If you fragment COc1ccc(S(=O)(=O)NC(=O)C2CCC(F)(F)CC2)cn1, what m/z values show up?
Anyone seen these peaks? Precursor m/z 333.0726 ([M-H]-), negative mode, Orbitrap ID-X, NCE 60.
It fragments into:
mz	relative abundance (%)	Ion
109.0164	100
119.0245	68
187.0175	46	C6H7N2O3S-
41.9981	46	CNO-
94.0293	40	C5H4NO-
198.9810	37	C6H3N2O4S-
172.0069	32	C6H6NO3S-
313.0658	25	C13H14FN2O4S-
